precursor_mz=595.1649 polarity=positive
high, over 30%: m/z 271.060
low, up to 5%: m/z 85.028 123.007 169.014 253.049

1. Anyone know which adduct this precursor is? [M+H]+
2. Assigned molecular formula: C27H30O15
3. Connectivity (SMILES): O=c1cc(-c2ccccc2)oc2cc(OC3OC(COC4OC(CO)C(O)C(O)C4O)C(O)C(O)C3O)c(O)c(O)c12
4. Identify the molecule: Oroxin B
5. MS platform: Orbitrap ID-X
6. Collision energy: NCE 60%
